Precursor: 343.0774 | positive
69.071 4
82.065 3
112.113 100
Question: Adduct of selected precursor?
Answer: [M+H]+
Question: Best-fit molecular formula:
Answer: C14H13ClF2N4O2
Question: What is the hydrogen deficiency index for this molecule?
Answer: 9
Question: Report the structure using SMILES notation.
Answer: O=C(c1cc(F)c(Cl)cc1F)N1CCC(O)(Cn2ccnn2)C1
Question: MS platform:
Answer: Bruker timsTOF Pro 2
Question: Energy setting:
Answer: 60 eV
Question: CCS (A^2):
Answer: 194.8
